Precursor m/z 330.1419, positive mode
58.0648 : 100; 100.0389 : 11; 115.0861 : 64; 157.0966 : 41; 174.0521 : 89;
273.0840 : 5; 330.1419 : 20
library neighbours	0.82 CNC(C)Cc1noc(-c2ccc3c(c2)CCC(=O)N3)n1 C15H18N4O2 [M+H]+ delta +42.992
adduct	[M+H]+
formula	C15H18F3N3O2
fragments	174.0521 C8H7F3N+, 157.0966 C7H13N2O2+, 115.0861 C5H11N2O+, 100.0389 C4H6NO2+, 58.0648 C3H8N+
smiles	NC(CC(=O)NCC(=O)NC1CC1)Cc1cc(F)c(F)cc1F
instrument	Orbitrap ID-X
collision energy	NCE 20
